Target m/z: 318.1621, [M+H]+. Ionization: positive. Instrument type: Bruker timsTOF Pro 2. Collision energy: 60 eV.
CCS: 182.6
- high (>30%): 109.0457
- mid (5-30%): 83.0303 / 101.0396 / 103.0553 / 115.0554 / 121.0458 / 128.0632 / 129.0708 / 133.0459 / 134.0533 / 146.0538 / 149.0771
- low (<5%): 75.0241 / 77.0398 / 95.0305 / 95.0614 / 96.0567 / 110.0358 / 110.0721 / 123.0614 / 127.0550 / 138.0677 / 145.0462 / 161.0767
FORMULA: C17H20FN3O2
NAME: N-(1-ethyl-1H-pyrazol-4-yl)-4-(3-fluorophenyl)oxane-4-carboxamide
SMILES: CCn1cc(NC(=O)C2(c3cccc(F)c3)CCOCC2)cn1
